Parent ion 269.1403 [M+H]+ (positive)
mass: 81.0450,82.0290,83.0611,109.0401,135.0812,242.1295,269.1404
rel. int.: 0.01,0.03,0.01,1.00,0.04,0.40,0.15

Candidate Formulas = C15H16N4O (+2.3 ppm), C13H21N2O2P (-3.9 ppm), C11H24O5S (-5.3 ppm), C8H13FN10 (+8.0 ppm), C10H22FN2O3P (-8.1 ppm); 17 CHNOPSFCl formulas within 10 ppm
Formula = C15H16N4O
Fragments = 242.1295 C14H16N3O+; 109.0401 C5H5N2O+
Rdbe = 10
Groups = amide; nitrile; benzene ring; pyrazole
Smiles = N(C(=O)c1cnn(C)c1)c1ccc(C(C)(C)C#N)cc1
Instrument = Bruker timsTOF Pro 2
Collision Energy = 20/40/60 eV combined
Ccs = 172.6
